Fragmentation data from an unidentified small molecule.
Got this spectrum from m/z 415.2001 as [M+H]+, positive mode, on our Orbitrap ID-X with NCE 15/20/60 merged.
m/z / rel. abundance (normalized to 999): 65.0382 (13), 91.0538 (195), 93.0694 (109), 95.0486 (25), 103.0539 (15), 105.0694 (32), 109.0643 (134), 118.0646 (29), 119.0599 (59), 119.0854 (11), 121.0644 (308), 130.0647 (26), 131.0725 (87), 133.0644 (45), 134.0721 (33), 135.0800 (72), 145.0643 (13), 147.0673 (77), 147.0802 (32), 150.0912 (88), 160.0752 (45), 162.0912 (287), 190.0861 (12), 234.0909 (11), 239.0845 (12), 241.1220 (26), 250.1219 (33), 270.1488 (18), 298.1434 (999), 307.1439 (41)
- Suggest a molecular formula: C26H26N2O3
- Functional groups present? amide, methoxy, benzene ring, indole
- Propose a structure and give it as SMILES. COc1ccc(C(CNC(=O)COc2cccc(C)c2)c2c[nH]c3ccccc23)cc1
